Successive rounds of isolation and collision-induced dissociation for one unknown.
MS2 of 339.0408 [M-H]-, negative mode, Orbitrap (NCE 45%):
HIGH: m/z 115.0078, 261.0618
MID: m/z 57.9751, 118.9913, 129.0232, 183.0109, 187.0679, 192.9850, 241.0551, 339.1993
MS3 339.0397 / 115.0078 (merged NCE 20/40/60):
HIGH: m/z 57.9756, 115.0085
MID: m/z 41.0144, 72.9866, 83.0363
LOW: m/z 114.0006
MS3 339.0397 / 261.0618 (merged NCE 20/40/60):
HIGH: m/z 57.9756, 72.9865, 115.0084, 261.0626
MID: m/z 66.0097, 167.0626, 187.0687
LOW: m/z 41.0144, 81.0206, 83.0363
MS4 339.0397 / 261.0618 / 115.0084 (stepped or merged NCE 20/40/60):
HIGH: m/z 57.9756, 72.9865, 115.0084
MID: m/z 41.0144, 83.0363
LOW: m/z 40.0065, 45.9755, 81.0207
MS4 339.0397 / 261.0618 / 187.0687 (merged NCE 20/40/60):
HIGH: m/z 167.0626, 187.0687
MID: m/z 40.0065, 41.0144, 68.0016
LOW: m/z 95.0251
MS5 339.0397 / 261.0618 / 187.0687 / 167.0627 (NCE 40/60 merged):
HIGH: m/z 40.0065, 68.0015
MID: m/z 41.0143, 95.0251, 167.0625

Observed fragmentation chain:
C10H13F2N4O3S2-, minus C8H10F2O3S gives C2H3N4S-
C10H13F2N4O3S2-, minus CH2O2S gives C9H11F2N4OS-, minus C7H8F2O gives C2H3N4S-
What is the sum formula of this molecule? C10H14F2N4O3S2
What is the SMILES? CS(=O)(=O)Nc1nnc(NC(=O)C2CCCC(F)(F)C2)s1
